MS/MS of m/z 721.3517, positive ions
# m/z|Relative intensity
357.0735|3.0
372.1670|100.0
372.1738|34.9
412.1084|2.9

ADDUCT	[2M+Na]+
FORMULA	C18H24FN3O3
INSTRUMENT	Bruker timsTOF Pro 2
COLLISION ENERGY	60 eV
CCS	256.1
